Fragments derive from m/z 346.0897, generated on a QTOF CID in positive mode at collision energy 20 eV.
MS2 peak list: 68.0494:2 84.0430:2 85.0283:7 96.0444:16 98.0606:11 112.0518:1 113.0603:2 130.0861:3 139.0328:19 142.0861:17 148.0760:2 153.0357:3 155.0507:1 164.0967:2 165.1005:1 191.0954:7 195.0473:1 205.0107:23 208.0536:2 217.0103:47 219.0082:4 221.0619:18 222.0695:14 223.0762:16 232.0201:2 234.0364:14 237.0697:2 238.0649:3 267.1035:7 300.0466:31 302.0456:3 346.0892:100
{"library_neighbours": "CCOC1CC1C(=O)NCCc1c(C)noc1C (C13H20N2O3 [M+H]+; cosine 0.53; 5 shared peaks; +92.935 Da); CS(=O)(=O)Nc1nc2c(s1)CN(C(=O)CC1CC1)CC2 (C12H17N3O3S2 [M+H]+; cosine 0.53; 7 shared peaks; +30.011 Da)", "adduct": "[M+H]+", "formula": "C13H19N3O4S2", "precursor_ion": "C13H20N3O4S2+", "fragments": "300.0466 C11H14N3O3S2+; 217.0103 C7H9N2O2S2+; 205.0107 C6H9N2O2S2+", "groups": "amide, sulfonamide, thiazole", "name": "N-[5-(2-ethoxycyclopropanecarbonyl)-4H,5H,6H,7H-[1,3]thiazolo[5,4-c]pyridin-2-yl]methanesulfonamide", "smiles": "CCOC1CC1C(=O)N1CCc2nc(NS(C)(=O)=O)sc2C1"}
